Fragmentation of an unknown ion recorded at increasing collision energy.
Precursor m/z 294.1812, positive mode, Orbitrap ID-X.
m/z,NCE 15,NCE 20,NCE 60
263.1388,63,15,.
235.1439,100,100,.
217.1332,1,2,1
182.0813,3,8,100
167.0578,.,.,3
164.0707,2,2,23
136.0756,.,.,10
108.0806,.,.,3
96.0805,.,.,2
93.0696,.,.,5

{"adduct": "[M+H]+", "fragments": "263.1388 C14H19N2O3+, 235.1439 C13H19N2O2+, 164.0707 C9H10NO2+", "formula": "C15H23N3O3", "smiles": "CNC(=O)C(NC(=O)c1ccc(C(C)C)[nH]c1=O)C(C)C"}
